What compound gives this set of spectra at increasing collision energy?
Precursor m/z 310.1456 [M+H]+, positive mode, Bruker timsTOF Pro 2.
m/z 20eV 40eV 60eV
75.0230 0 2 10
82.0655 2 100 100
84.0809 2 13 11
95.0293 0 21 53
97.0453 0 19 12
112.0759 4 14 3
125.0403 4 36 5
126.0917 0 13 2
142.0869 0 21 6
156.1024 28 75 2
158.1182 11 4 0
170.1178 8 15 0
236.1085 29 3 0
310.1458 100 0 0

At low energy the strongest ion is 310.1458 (C16H21FNO4+), but at high energy 82.0655 (C5H8N+) outgrows it.
1. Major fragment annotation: 236.1085 C13H15FNO2+; 170.1178 C9H16NO2+; 158.1182 C8H16NO2+; 156.1024 C8H14NO2+; 142.0869 C7H12NO2+; 126.0917 C7H12NO+; 125.0403 C7H6FO+; 112.0759 C6H10NO+
2. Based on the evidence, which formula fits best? C16H20FNO4
3. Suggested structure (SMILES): CCOC(=O)C1CCN(C(=O)COc2ccc(F)cc2)CC1
